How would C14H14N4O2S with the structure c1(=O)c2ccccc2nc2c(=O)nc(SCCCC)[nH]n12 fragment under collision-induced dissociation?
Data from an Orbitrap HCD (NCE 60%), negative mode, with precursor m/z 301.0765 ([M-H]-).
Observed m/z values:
```
{41.998, 98}
{57.975, 10}
{71.978, 31}
{102.034, 26}
{116.037, 28}
{145.039, 20}
{170.035, 100}
{213.040, 29}
```
